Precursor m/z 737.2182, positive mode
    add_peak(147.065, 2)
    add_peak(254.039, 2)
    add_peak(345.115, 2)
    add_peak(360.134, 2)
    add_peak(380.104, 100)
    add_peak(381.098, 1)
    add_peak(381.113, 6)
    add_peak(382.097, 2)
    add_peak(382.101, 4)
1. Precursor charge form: [2M+Na]+
2. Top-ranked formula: C18H19N3O3S
3. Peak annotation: 380.104 C18H19N3NaO3S+
4. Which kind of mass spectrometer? Bruker timsTOF Pro 2
5. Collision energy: 60 eV
6. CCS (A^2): 254.9
